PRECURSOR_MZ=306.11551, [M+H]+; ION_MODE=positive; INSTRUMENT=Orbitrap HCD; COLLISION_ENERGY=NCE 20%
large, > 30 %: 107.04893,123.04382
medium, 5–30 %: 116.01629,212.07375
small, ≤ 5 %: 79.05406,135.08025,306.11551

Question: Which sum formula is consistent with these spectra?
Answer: C16H19NO3S
Question: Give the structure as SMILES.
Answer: Cc1cc(C(=O)N2CCSC(c3ccco3)CC2)c(C)o1
